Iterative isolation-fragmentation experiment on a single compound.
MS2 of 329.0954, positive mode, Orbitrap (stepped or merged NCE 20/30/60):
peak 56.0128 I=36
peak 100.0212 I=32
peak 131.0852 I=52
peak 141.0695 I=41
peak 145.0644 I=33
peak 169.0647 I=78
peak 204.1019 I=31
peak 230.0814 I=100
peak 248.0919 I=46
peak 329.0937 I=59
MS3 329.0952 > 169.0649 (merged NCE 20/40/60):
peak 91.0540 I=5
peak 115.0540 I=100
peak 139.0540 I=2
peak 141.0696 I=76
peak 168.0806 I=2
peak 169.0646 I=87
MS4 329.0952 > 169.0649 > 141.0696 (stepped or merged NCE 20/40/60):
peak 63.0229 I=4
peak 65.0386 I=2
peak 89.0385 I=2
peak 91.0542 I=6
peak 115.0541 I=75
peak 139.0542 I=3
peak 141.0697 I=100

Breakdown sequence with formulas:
C17H17N2O3S+ -(C5H8N2O2S)-> C12H9O+ -(CO)-> C11H9+
By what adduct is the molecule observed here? [M+H]+. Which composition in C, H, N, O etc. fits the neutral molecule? C17H16N2O3S. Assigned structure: O=C1OC2(CCN(C(=O)Nc3cccs3)CC2)c2ccccc21.
